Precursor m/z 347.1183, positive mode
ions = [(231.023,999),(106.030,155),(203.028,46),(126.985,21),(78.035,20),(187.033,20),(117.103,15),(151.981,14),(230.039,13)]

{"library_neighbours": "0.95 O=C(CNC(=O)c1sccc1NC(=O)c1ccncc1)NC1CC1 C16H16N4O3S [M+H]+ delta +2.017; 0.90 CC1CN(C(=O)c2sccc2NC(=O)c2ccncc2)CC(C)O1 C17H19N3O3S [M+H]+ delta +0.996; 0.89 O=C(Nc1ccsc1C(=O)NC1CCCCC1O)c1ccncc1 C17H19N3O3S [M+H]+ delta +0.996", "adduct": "[M+H]+", "formula": "C16H18N4O3S", "rdbe": "10", "name": "N-(2-{[(propylcarbamoyl)methyl]carbamoyl}thiophen-3-yl)pyridine-4-carboxamide", "smiles": "N(CCC)C(=O)CNC(=O)c1sccc1NC(=O)c1ccncc1", "instrument": "Bruker timsTOF Pro 2", "collision_energy": "40 eV", "ccs": "196.0"}
